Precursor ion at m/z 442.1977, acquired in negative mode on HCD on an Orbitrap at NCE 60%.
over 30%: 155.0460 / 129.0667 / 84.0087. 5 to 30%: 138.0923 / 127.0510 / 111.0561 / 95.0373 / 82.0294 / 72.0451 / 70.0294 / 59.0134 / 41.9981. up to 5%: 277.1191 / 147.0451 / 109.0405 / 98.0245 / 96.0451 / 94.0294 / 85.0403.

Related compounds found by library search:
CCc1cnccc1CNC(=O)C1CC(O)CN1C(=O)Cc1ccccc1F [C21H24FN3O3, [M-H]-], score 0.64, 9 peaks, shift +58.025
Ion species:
[M-H]-
Neutral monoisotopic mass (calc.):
443.2056
Formulas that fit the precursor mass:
C22H24F3N7 (+1.0 ppm), C23H29N3O6 (-1.5 ppm), C18H38ClN3O3S2 (+1.5 ppm), C29H27F2NO (-2.5 ppm); 62 CHNOPSFCl formulas within 5 ppm
Deduce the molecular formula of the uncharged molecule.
C23H29N3O6
Any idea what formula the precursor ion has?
C23H28N3O6-
Interpret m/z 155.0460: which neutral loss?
C17H21NO3
Which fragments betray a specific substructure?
59.0134 = acetate or sugar cross-ring ion, 41.9981 = cyanate
Molecule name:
VHL Ligand 8
Which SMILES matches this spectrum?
Cc1cc(C(C(=O)N2CC(O)CC2C(=O)NC(CC(=O)O)c2ccccc2)C(C)C)on1
